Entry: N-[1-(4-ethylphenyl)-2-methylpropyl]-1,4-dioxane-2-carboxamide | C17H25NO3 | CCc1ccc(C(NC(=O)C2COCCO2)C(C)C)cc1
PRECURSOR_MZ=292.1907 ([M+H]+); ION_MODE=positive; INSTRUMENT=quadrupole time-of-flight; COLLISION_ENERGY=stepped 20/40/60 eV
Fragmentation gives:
ms2 = [(161.133, 88, "C12H17+"), (133.102, 8, "C10H13+"), (132.067, 3, "C5H10NO3+"), (119.086, 100, "C9H11+"), (117.071, 8, "C9H9+"), (105.071, 5, "C8H9+"), (104.063, 6, "C8H8+"), (103.055, 4, "C8H7+"), (91.055, 22, "C7H7+"), (77.040, 2, "C6H5+")]
